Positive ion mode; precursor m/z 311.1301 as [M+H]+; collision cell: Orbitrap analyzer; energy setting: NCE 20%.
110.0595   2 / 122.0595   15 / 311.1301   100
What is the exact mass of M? 310.1230. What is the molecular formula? C17H15FN4O. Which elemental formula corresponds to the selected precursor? C17H16FN4O+. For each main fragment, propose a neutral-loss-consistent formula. 122.0595 C7H8NO+. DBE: 12. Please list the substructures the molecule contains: methoxy, benzene ring, pyridine, pyrimidine, aryl fluoride. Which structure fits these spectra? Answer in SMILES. COc1ncccc1CNc1ncnc(-c2ccccc2)c1F.
